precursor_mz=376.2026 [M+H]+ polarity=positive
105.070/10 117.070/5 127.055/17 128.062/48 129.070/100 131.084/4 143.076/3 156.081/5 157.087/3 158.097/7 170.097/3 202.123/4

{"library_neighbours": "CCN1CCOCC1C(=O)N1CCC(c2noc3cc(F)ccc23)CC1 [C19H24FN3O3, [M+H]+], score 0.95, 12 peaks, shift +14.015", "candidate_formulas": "C12H30FN5O5S (+0.4 ppm), C23H25N3O2 (+1.7 ppm), C18H31FNO4P (-5.7 ppm), C20H26F5N (-8.6 ppm); 61 CHNOPSFCl formulas within 10 ppm", "formula": "C23H25N3O2", "precursor_ion": "C23H26N3O2+", "smiles": "Cc1ccccc1Cc1noc(CN2CCOC3(CCc4ccccc43)C2)n1", "instrument": "Bruker timsTOF Pro 2", "collision_energy": "60 eV", "ccs": "188.9"}
